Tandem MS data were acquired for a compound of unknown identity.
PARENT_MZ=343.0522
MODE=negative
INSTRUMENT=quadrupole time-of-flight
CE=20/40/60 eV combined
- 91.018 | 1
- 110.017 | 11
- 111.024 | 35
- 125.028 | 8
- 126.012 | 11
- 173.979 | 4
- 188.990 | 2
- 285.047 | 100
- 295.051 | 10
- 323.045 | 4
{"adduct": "[M-H]-", "neutral_mass": "344.0591", "precursor_ion": "C12H12FN4O5S-", "fragments": "323.045 C12H11N4O5S-; 295.051 C11H11N4O4S-; 285.047 C10H10FN4O3S-", "neutral_losses": "FH (hydrogen fluoride) to 323.045", "formula": "C12H13FN4O5S", "rdbe": "8", "groups": "carboxylic acid; sulfonamide; benzene ring; aryl fluoride", "smiles": "Cn1ncnc1CNS(=O)(=O)c1ccc(OCC(=O)O)c(F)c1"}
